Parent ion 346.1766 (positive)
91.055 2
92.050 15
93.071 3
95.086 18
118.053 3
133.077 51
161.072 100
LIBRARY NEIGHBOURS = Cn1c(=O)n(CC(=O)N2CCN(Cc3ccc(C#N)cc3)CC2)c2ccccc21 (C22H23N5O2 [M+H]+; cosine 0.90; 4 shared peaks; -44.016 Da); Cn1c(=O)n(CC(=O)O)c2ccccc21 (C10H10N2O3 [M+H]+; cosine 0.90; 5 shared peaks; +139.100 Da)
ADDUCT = [M+H]+
FORMULA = C18H23N3O4
GROUPS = carboxylic acid; amide; benzene ring; imidazole
SMILES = Cn1c(=O)n(CC(=O)NC2(C)CCCCC2C(=O)O)c2ccccc21
INSTRUMENT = Bruker timsTOF Pro 2
COLLISION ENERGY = 60 eV
CCS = 182.1
